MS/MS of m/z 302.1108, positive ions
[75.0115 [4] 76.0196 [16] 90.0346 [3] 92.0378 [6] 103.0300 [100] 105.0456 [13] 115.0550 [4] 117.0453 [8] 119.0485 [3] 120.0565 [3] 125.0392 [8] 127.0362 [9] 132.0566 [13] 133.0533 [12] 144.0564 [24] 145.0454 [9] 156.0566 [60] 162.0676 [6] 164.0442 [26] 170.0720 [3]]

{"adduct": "[M+H]+", "formula": "C16H13F2N3O", "fragments": "164.0442 C10H6F2+, 162.0676 C8H8N3O+, 133.0533 C8H7NO+, 127.0362 C7H5F2+, 117.0453 C7H5N2+", "name": "2-[2-(2,5-difluorophenyl)-4-hydroxypyrrolidin-1-yl]pyridine-4-carbonitrile", "smiles": "N#Cc1ccnc(N2CC(O)CC2c2cc(F)ccc2F)c1", "instrument": "Bruker timsTOF Pro 2", "collision_energy": "60 eV", "ccs": "168.0"}
